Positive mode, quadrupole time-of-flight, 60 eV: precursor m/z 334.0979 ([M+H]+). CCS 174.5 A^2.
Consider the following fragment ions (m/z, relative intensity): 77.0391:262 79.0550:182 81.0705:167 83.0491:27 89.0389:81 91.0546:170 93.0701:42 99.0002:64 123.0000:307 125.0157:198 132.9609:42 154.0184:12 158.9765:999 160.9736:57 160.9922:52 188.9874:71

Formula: C15H21Cl2NO3
Smiles: COc1c(Cl)cc(Cl)cc1CNC1(CCO)CCOCC1
Name: 2-(4-{[(3,5-dichloro-2-methoxyphenyl)methyl]amino}oxan-4-yl)ethan-1-ol
